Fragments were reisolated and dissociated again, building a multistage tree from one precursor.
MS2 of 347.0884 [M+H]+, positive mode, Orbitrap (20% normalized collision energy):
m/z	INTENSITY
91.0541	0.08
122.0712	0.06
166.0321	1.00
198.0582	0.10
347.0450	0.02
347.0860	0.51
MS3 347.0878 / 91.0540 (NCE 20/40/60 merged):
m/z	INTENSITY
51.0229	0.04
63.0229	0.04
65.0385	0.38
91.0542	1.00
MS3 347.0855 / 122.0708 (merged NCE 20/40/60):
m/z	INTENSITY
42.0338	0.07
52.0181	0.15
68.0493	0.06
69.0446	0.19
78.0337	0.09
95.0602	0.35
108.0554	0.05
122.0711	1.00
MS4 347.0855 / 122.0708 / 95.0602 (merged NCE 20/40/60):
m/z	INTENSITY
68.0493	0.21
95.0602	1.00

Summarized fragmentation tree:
C17H19N2O2S2+, minus C10H12N2O2S2 gives C7H7+
Formula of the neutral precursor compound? C17H18N2O2S2
Predicted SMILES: COC(=O)c1c(NC(=S)NCc2ccccc2)sc2c1CCC2
